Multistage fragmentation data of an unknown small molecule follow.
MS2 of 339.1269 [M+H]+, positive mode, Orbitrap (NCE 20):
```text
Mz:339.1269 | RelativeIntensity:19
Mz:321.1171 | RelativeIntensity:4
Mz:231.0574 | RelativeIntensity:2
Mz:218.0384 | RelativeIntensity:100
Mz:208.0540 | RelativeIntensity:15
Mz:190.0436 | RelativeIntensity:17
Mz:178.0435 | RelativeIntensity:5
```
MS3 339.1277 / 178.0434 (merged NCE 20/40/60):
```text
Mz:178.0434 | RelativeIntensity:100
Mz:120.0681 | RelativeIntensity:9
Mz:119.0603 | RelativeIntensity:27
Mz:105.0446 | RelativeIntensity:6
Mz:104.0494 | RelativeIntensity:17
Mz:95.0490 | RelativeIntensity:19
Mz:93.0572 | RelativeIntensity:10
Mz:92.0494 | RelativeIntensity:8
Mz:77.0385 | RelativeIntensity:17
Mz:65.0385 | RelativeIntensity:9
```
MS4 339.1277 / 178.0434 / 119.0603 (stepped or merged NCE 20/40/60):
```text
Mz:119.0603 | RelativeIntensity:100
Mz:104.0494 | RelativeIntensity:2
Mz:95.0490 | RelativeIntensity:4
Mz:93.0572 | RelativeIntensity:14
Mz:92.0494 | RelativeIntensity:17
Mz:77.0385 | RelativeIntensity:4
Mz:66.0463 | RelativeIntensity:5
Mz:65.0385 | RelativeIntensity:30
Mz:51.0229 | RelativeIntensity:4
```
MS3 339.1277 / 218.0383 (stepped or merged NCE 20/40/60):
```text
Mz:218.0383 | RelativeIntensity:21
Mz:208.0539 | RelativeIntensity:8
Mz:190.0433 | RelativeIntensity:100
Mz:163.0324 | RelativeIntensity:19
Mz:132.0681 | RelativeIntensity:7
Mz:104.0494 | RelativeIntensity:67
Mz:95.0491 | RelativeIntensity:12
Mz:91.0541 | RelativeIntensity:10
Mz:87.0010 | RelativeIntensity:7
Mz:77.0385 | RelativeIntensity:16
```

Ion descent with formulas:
C18H19N4OS+, minus C10H11NO gives C8H8N3S+, minus CHNS gives C7H7N2+
C18H19N4OS+, minus C8H11N gives C10H8N3OS+
1. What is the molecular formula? C18H18N4OS
2. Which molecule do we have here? N-(3-ethylphenyl)-2-[(1-phenyl-1H-1,2,4-triazol-5-yl)sulfanyl]acetamide
3. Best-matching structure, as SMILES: c1cccc(-n2ncnc2SCC(=O)Nc2cccc(CC)c2)c1
